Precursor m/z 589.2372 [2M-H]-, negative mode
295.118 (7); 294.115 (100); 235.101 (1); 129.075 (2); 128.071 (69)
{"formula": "C15H18FNO4", "groups": "carboxylic acid; amide; methoxy; benzene ring; piperidine; aryl fluoride", "smiles": "COc1ccc(CC(=O)N2CCCCC2C(=O)O)cc1F", "name": "1-[2-(3-fluoro-4-methoxyphenyl)acetyl]piperidine-2-carboxylic acid", "instrument": "Bruker timsTOF Pro 2", "collision_energy": "stepped 20/40/60 eV", "ccs": "230.2"}
